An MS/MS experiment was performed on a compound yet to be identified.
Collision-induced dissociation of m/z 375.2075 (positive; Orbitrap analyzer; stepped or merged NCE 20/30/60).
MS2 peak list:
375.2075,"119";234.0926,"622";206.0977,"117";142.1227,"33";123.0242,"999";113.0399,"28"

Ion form [M+H]+; neutral M computed as 375.2075 - 1.0073 = 374.2002.
29 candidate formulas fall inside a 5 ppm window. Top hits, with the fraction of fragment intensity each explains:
C21H27FN2O3 -0.9 ppm, 100%
C16H28ClFN6O +1.4 ppm, 93%
C14H27FN8OS -2.8 ppm, 100%
C14H24F2N8O2 +3.2 ppm, 65%
Result: C21H27FN2O3 (-0.9 ppm, RDBE 9). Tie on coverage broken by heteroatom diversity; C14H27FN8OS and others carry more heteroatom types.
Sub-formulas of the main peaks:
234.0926 C13H13FNO2+, loss of C8H15NO
206.0977 C12H13FNO+, loss of C9H15NO2
142.1227 C8H16NO+, loss of C13H12FNO2
123.0242 C7H4FO+, loss of C14H24N2O2
Solution: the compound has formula C21H27FN2O3 and SMILES O=C(c1ccc(F)cc1)N1CCCC(C(=O)N2CCOC3CCCCC32)C1.
